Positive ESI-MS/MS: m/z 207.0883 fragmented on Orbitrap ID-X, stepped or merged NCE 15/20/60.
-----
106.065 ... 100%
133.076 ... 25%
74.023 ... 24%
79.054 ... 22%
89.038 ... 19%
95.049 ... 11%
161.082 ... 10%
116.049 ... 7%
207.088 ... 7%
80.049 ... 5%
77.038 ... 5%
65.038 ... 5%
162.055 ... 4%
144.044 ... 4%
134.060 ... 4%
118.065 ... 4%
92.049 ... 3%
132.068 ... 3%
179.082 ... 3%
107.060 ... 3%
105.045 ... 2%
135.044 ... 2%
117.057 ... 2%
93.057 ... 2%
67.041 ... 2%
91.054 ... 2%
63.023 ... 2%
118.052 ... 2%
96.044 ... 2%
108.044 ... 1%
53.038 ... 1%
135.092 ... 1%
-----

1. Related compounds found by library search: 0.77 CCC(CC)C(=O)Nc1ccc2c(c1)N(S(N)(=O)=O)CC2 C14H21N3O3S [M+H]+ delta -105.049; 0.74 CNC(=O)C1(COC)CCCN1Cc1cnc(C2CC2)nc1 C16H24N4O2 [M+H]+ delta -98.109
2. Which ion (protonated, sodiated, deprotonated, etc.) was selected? [M+H]+
3. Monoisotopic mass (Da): 206.0804
4. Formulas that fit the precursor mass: C6H11FN4O3 (-2.4 ppm), C9H10N4O2 (+3.1 ppm), C7H15N2O3P (-4.9 ppm)
5. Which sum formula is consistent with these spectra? C9H10N4O2
6. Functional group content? carboxylic acid, primary amine, benzene ring
7. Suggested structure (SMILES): [N-]=[N+]=Nc1ccc(CC(N)C(=O)O)cc1
8. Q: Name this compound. 4-Azido-L-phenylalanine
